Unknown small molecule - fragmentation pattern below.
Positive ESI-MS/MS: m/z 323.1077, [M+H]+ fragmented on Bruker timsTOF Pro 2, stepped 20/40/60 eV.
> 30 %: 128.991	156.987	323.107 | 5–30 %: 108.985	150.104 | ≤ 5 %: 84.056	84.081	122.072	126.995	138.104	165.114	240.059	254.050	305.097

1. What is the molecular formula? C15H16ClFN4O
2. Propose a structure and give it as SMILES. Cc1nc(C2CCCCN2C(=O)c2cccc(F)c2Cl)n[nH]1
